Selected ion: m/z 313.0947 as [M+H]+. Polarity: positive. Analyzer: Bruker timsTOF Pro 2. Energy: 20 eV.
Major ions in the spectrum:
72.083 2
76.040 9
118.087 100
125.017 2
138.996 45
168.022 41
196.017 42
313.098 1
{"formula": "C14H17ClN2O4", "smiles": "CC(C)N(CC(=O)O)C(=O)CNC(=O)c1cccc(Cl)c1"}
